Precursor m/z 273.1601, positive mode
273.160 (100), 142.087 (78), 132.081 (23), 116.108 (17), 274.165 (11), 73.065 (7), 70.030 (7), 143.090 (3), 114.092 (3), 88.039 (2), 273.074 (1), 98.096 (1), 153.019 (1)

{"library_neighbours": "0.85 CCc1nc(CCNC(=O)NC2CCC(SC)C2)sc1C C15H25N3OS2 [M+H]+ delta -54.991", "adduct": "[M+H-NH3]+", "neutral_mass": "289.1790", "candidate_formulas": "C9H23N9S (-1.2 ppm), C16H23N3O2 (+1.2 ppm), C13H24FN3O3 (-2.8 ppm), C9H20FN9O (+6.5 ppm), C14H22F3N3 (+9.6 ppm); 9 CHNOPSFCl formulas within 10 ppm", "formula": "C16H23N3O2", "fragments": "142.087 C7H12NO2+, 132.081 C9H10N+, 116.108 C6H14NO+", "rdbe": "7", "smiles": "CC1(C)CN(C(=O)NC2Cc3ccccc3C2N)CCO1", "instrument": "Bruker timsTOF Pro 2", "collision_energy": "20 eV", "ccs": "162.7"}
